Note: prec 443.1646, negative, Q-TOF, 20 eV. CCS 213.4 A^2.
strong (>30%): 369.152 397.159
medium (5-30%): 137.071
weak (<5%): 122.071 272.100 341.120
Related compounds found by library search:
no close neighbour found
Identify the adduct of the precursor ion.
[M+HCOO]-
Formula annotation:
C20H20F2N6O
Which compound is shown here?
1-cyclobutyl-N-[2-(2,4-difluorophenyl)-5H,6H,7H,8H-imidazo[1,2-a]pyridin-6-yl]-1H-1,2,3-triazole-4-carboxamide
Proposed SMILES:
c1(C(=O)NC2CCc3nc(-c4ccc(F)cc4F)cn3C2)cn(C2CCC2)nn1
